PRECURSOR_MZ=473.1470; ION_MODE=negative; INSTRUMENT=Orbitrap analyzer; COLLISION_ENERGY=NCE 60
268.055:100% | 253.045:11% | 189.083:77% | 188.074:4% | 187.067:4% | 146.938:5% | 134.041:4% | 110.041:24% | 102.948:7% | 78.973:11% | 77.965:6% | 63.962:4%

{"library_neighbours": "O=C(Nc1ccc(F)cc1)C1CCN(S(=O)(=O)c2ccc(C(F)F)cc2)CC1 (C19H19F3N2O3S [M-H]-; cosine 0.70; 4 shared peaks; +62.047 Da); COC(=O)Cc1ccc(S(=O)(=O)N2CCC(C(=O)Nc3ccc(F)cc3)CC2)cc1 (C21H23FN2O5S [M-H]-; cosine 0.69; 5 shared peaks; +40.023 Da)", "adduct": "[M-H]-", "formula": "C23H24F2N4O3S", "precursor_ion": "C23H23F2N4O3S-", "groups": "amide, sulfonamide, benzene ring, piperidine, pyrazole, aryl fluoride", "smiles": "Cc1nn(-c2ccc(F)cc2)c(C)c1S(=O)(=O)N1CCC(C(=O)Nc2ccccc2F)CC1"}
